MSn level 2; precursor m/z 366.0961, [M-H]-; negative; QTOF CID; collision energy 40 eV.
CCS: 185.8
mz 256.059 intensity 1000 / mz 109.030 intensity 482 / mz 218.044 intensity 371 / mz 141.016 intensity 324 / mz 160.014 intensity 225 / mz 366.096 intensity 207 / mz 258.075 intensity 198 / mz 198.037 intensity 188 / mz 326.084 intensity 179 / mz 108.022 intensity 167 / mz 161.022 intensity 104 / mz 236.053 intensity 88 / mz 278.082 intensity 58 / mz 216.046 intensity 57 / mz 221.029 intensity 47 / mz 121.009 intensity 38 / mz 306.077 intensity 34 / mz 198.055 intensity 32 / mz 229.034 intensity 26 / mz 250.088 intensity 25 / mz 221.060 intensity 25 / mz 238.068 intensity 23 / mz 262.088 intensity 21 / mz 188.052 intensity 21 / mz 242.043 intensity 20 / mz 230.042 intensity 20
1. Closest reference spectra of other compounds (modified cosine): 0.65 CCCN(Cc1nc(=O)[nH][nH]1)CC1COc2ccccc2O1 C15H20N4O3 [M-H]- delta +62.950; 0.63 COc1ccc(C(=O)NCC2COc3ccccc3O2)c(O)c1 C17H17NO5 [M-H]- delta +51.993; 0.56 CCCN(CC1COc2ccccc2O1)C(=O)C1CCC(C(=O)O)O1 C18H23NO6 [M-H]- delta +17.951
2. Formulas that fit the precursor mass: C18H16F3NO4 (+0.6 ppm), C24H17NOS (+0.8 ppm), C14H23FNO5PS (+4.1 ppm), C13H14F5N5O2 (-9.2 ppm), C12H17N9OS2 (+9.9 ppm); 114 CHNOPSFCl formulas within 10 ppm
3. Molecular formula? C18H16F3NO4
4. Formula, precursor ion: C18H15F3NO4-
5. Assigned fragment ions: 256.059 C12H9F3NO2-, 218.044 C9H7F3NO2-, 160.014 C7H3F3O-, 141.016 C7H3F2O-, 109.030 C6H5O2-
6. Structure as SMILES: c1ccc2c(c1)OC(CN(C)C(=O)c1cc(O)ccc1C(F)(F)F)CO2
